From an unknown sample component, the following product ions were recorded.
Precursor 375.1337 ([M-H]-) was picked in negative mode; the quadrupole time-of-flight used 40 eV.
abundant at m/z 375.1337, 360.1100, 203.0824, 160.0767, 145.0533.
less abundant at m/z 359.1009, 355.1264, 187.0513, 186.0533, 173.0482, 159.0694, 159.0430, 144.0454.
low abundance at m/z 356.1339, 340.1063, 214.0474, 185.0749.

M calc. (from [M-H]-): 375.1337 + 1.0073 = 376.1410 Da
Taking C20H19F3N2O2 from the 109 candidates at 10 ppm (+3.0 ppm error, RDBE 11).
Fragment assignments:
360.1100 C19H15F3N2O2-, loss of a methyl radical (CH3)
355.1264 C20H17F2N2O2-, loss of hydrogen fluoride (FH)
203.0824 C11H11N2O2-, loss of C9H7F3
173.0482 C10H7NO2-, loss of C10H11F3N
160.0767 C10H10NO-, loss of C10H8F3NO
159.0694 C10H9NO-, loss of C10H9F3NO
145.0533 C9H7NO-, loss of C11H11F3NO
Verdict: Cc1cc(C(F)(F)F)ccc1CNC(=O)c1ccc2c(c1)NC(=O)C2(C)C (formula C20H19F3N2O2).
